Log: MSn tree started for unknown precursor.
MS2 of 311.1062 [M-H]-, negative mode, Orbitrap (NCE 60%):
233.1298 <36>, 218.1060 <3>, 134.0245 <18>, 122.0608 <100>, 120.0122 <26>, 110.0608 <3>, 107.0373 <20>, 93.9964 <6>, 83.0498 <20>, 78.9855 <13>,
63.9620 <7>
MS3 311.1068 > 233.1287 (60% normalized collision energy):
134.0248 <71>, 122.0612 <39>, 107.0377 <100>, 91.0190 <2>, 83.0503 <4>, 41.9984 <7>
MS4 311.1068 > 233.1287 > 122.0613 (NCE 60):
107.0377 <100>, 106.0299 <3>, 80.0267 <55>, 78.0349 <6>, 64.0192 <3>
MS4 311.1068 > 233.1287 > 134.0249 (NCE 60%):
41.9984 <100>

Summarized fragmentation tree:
C14H19N2O4S- -(CH2O2S)-> C13H17N2O2- -(C6H9NO)-> C7H8NO-
C14H19N2O4S- -(CH2O2S)-> C13H17N2O2- -(C6H13N)-> C7H4NO2-
- Which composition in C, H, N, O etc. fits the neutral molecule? C14H20N2O4S
- Proposed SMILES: COc1ccccc1NC(=O)C1CCCN(S(C)(=O)=O)C1
